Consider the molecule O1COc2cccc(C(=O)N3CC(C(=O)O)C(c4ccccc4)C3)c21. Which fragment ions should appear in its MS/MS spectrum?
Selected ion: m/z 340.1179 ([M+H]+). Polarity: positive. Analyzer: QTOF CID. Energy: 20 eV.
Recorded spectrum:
149.024: 100
174.092: 8
322.108: 7
340.119: 53
Ion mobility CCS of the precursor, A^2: 177.6
